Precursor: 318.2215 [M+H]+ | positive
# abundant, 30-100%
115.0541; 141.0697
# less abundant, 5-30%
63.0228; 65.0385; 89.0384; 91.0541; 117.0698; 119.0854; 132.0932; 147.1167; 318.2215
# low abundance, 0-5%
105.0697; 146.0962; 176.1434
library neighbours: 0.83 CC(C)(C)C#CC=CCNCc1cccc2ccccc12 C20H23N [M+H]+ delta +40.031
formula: C23H27N
precursor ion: C23H28N+
fragments: 147.1167 C11H15+, 141.0697 C11H9+, 115.0541 C9H7+
name: butenafine
smiles: CN(Cc1ccc(C(C)(C)C)cc1)Cc1cccc2ccccc12
instrument: Orbitrap ID-X, MSn scans merged into one pseudo-MS2
collision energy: merged NCE 20/30/40/60
